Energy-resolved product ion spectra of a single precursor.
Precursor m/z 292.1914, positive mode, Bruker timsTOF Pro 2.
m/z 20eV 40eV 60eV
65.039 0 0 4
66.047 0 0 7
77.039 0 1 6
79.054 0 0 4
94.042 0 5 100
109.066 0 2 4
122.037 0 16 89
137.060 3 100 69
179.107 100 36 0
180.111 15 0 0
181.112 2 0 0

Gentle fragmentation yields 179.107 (C11H15O2+) as the main ion, while stronger fragmentation makes 94.042 (C6H6O+) the main ion.
1. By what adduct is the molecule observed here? [M+H]+
2. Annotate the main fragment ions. 179.107 C11H15O2+, 137.060 C8H9O2+, 122.037 C7H6O2+, 94.042 C6H6O+
3. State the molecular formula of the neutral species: C17H25NO3
4. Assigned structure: CCCOc1cc(CN2CC3C(CO)C3C2)ccc1OC
5. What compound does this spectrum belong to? [(1R,5S,6R)-3-[(4-methoxy-3-propoxyphenyl)methyl]-3-azabicyclo[3.1.0]hexan-6-yl]methanol
